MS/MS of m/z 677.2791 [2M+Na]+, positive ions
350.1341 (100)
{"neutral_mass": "327.1446", "formula": "C17H20F3NO2", "precursor_ion": "C34H40F6N2NaO4+", "instrument": "Bruker timsTOF Pro 2", "collision_energy": "60 eV", "ccs": "252.4"}
